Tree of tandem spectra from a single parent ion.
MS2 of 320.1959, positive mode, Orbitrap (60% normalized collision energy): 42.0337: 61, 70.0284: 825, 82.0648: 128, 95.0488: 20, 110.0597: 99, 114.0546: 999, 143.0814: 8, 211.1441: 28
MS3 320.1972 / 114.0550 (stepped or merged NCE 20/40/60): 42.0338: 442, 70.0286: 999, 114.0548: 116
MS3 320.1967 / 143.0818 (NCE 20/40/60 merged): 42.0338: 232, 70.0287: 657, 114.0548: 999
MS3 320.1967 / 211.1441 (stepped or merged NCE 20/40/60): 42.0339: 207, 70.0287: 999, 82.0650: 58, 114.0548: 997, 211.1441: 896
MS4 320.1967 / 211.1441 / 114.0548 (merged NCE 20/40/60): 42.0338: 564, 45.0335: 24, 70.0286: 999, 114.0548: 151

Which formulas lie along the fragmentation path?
C17H26N3O3+, minus C12H18N2O gives C5H8NO2+
C17H26N3O3+, minus C11H15NO gives C6H11N2O2+
C17H26N3O3+, minus C6H7NO gives C11H19N2O2+, minus C6H11N gives C5H8NO2+
Q: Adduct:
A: [M+H]+
Q: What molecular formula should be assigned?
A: C17H25N3O3
Q: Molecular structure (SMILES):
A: C1CC(COc2ccncc2C)CCN1C(=O)N1CCOCC1
